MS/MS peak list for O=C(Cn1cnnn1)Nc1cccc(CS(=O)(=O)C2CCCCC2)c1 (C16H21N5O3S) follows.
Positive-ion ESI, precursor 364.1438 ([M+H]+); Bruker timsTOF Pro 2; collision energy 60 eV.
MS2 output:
77.039=0.183 = C6H5+,
79.054=0.080 = C6H7+,
89.039=0.154 = C7H5+,
90.046=0.593 = C7H6+,
91.054=0.560 = C7H7+,
94.066=0.048 = C6H8N+,
104.050=0.351 = C7H6N+,
106.066=0.344 = C7H8N+,
116.050=0.203 = C8H6N+,
117.057=0.099 = C8H7N+,
118.053=0.105,
118.066=0.835 = C8H8N+,
131.061=0.905,
132.069=1.000,
143.060=0.065,
144.068=0.062,
145.076=0.073,
146.061=0.062 = C9H8NO+,
158.072=0.077,
160.087=0.204
Collision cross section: 178.5
